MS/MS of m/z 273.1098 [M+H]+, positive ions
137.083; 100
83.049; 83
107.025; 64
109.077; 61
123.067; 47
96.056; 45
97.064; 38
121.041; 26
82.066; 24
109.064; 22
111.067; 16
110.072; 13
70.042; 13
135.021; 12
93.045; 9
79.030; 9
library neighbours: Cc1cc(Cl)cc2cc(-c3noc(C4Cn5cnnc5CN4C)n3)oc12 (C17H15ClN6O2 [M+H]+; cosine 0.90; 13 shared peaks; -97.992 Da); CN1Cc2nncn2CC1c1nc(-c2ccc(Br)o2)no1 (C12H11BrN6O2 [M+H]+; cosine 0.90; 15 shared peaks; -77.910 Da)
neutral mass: 272.1022
formula: C12H12N6O2
fragments: 137.083 C6H9N4+; 123.067 C5H7N4+; 107.025 C5H3N2O+
name: 3-(furan-2-yl)-5-{7-methyl-5H,6H,7H,8H-[1,2,4]triazolo[4,3-a]pyrazin-6-yl}-1,2,4-oxadiazole
smiles: CN1Cc2nncn2CC1c1nc(-c2ccco2)no1
instrument: Bruker timsTOF Pro 2
collision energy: 40 eV
ccs: 160.7
